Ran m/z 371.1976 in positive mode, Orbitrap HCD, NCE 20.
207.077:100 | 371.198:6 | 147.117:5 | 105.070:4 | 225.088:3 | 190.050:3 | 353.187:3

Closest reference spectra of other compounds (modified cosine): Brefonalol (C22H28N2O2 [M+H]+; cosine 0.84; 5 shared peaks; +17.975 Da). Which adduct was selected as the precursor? [M+H]+. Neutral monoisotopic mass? 370.1893. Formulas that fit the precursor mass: C17H33F2O2PS (-1.0 ppm), C14H26N8O2S (+1.0 ppm), C19H31O5P (-1.6 ppm), C21H26N2O4 (+2.9 ppm), C13H31ClN6O2S (-3.9 ppm); 30 CHNOPSFCl formulas within 5 ppm. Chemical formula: C21H26N2O4. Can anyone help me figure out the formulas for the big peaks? 207.077 C10H11N2O3+, 147.117 C11H15+, 105.070 C8H9+. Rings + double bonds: 10. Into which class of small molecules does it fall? Organoheterocyclic compounds > Benzoxazines > Benzoxazinones. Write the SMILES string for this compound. Cc1ccccc1CC(C)(C)NCC(O)c1ccc(O)c2c1OCC(=O)N2.
